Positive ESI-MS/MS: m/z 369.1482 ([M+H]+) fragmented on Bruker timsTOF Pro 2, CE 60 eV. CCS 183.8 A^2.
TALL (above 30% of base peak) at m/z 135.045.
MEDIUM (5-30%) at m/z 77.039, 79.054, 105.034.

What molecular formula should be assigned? C17H24N2O5S. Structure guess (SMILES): CCN(CC(=O)NC1(C)CCS(=O)(=O)C1)Cc1ccc2c(c1)OCO2. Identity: 2-{[(1,3-dioxaindan-5-yl)methyl](ethyl)amino}-N-(3-methyl-1,1-dioxo-1lambda6-thiolan-3-yl)acetamide.
